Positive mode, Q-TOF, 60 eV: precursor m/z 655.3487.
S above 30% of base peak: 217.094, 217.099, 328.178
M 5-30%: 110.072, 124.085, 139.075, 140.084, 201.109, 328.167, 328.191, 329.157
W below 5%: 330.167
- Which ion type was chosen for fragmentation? [2M+H]+
- Which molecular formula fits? C17H21N5O2
- Which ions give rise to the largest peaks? 328.178 C17H22N5O2+, 217.099 C12H13N2O2+, 124.085 C6H10N3+
- Hydrogen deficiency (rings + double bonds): 10
- Which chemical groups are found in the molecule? tertiary amine, nitrile, benzene ring, morpholine
- Connectivity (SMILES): CCn1cnnc1C1CN(CCOc2cccc(C#N)c2)CCO1
